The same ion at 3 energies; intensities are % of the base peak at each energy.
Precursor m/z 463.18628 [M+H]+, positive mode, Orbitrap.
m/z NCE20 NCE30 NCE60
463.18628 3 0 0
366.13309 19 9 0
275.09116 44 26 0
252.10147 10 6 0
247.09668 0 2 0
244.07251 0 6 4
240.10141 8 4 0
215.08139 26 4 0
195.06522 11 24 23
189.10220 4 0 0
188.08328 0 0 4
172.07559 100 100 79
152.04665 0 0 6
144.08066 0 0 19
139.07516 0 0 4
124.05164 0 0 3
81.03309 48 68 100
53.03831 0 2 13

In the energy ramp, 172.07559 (C11H10NO+) starts as the base peak and 81.03309 (C5H5O+) ends as it.
Can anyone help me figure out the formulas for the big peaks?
366.13309 C21H20NO5+, 275.09116 C15H15O5+, 252.10147 C16H14NO2+, 215.08139 C12H11N2O2+, 195.06522 C10H11O4+, 172.07559 C11H10NO+, 144.08066 C10H10N+, 81.03309 C5H5O+
Identify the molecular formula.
C26H26N2O6
Structure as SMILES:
COc1cc(C(=O)N(Cc2ccco2)Cc2cc3ccc(C)cc3[nH]c2=O)cc(OC)c1OC
